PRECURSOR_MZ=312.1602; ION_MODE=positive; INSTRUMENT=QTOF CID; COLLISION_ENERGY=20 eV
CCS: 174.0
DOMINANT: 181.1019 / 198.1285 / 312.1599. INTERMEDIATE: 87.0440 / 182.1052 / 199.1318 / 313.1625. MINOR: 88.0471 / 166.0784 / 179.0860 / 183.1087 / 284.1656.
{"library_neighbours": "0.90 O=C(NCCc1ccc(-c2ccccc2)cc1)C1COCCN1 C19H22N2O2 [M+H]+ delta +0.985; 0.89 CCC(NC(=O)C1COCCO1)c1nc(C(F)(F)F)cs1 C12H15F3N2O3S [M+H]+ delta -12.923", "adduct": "[M+H]+", "formula": "C19H21NO3", "precursor_ion": "C19H22NO3+", "smiles": "C1COCC(C(=O)NCCc2cccc(-c3ccccc3)c2)O1"}
